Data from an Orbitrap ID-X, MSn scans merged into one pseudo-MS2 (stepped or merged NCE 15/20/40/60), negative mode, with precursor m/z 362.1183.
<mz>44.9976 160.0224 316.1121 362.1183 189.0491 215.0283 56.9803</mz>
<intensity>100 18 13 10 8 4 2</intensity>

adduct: [M+HCOO]-
neutral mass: 317.1198
candidate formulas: C14H13F2N7 (+0.1 ppm), C16H19N3O2S (+0.9 ppm), C9H19N9S2 (-1.2 ppm), C11H14F3N7O (-3.5 ppm), C13H17F2N3O4 (+4.4 ppm); 24 CHNOPSFCl formulas within 5 ppm
formula: C16H19N3O2S
neutral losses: CH2O2 (formic acid from the adduct) to 316.1121
groups: urea; pyridine; thiophene
smiles: c1(-c2cccs2)cc(CNC(=O)NC2CCOCC2)ccn1
